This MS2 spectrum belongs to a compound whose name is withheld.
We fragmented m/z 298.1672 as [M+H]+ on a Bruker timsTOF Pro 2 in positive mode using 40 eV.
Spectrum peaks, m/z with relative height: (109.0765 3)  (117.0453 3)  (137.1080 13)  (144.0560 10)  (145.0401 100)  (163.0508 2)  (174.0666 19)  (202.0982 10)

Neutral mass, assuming [M+H]+: 298.1672 - 1.0073 = 297.1599 Da.
10 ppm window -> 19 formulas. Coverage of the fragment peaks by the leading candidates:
C8H21ClFN9 +2.3 ppm, 81%
C16H19N5O +3.2 ppm, 100%
C11H19F4N5 +7.6 ppm, 90%
Highest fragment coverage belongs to C16H19N5O, which deviates by +3.2 ppm and has RDBE 10.
MS2 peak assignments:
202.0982 C11H12N3O+, loss of C5H8N2
174.0666 C9H8N3O+, loss of C7H12N2
145.0401 C8H5N2O+, loss of C8H15N3
144.0560 C8H6N3+, loss of C8H14N2O
137.1080 C8H13N2+, loss of C8H7N3O
Fragment-to-structure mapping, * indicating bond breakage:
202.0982 *CCCNC(=O)c1cn2ccccc2n1
174.0666 *CNC(=O)c1cn2ccccc2n1
145.0401 *C(=O)c1cn2ccccc2n1
137.1080 *CCCn1nc(C)cc1C
Assigned: N-[3-(3,5-dimethyl-1H-pyrazol-1-yl)propyl]imidazo[1,2-a]pyridine-2-carboxamide / C16H19N5O / C(CNC(=O)c1cn2ccccc2n1)Cn1nc(C)cc1C
